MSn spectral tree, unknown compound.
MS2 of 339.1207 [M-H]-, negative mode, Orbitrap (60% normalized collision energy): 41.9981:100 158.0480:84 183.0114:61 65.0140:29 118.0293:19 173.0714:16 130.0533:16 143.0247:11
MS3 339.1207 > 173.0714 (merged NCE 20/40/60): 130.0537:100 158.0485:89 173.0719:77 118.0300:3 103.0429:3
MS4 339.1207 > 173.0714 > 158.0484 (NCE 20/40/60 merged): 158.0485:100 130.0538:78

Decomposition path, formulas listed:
C16H15N6O3- -(C6H6N4O2)-> C10H9N2O- -(CH3)-> C9H6N2O-
FORMULA: C16H16N6O3
SMILES: COc1cccc(-c2cc(C(=O)Nc3cnn(CC(N)=O)c3)[nH]n2)c1
